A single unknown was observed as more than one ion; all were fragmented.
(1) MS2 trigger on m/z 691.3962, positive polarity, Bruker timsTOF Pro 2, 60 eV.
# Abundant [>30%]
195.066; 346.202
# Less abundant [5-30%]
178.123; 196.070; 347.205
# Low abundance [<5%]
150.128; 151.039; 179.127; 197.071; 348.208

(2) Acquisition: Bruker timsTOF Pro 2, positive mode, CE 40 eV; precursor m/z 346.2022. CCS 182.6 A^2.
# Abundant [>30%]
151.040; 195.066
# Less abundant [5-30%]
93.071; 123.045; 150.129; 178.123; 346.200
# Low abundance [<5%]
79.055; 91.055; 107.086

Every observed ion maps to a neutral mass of 345.1945 from 691.3962 as [2M+H]+; 345.1949 from 346.2022 as [M+H]+.
Q: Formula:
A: C20H27NO4
Q: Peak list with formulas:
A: from the [M+H]+ precursor, 195.066 C10H11O4+, 178.123 C11H16NO+, 151.040 C8H7O3+, 150.129 C10H16N+, 93.071 C7H9+
Q: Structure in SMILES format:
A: COc1ccc(C(=O)N2CCCC3(CC=CCC3)C2)cc1OCCO
